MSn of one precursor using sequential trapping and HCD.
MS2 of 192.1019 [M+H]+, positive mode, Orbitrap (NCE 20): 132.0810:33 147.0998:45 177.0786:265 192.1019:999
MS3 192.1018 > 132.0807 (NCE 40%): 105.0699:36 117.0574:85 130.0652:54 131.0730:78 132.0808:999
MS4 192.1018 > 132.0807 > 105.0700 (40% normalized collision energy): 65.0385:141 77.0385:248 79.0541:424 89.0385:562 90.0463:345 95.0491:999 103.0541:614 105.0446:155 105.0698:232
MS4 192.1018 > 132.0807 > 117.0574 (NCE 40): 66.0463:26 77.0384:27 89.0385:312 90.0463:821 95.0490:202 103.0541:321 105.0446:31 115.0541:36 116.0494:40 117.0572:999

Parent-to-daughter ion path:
C11H14NO2+ -(C2H4O2)-> C9H10N+ -(CHN)-> C8H9+
C11H14NO2+ -(C2H4O2)-> C9H10N+ -(CH3)-> C8H7N+
- Top-ranked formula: C11H13NO2
- Candidate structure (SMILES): N1(C)CCc2cc(CC(=O)O)ccc21
